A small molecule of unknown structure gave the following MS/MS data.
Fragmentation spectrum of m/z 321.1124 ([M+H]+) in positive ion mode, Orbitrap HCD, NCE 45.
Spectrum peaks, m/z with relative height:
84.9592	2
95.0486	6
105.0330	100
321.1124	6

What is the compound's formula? C20H16O4
What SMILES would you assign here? O=C(Oc1ccc2c3c(c(=O)oc2c1)CCCC3)c1ccccc1
